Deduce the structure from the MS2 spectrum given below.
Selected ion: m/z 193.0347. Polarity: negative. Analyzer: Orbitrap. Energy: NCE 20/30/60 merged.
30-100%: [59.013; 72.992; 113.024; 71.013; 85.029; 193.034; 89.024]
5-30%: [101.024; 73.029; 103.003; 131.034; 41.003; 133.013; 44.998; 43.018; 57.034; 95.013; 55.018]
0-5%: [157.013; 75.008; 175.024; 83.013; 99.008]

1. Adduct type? [M-H]-
2. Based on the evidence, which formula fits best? C6H10O7
3. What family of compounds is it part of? Organic oxygen compounds > Organooxygen compounds > Carbohydrates and carbohydrate conjugates
4. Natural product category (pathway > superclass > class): Carbohydrates / Saccharides
5. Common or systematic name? D-GalA
6. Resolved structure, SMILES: O=C(O)C1OC(O)C(O)C(O)C1O
